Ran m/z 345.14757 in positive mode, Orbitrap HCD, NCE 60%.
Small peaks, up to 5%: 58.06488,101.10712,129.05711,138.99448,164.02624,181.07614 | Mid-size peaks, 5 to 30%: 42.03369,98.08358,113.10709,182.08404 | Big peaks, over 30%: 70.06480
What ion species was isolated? [M+H]+
Candidate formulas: C17H21N4O2P (+0.2 ppm), C18H21ClN4O (-0.3 ppm), C16H17FN6O2 (+1.7 ppm), C14H30FO2PS2 (-1.7 ppm), C21H22F2S (-2.1 ppm); 34 CHNOPSFCl formulas within 5 ppm
Composition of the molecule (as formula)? C18H21ClN4O
Any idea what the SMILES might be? CN1CCN(CC(C#N)Cc2cc(-c3ccccc3Cl)on2)CC1
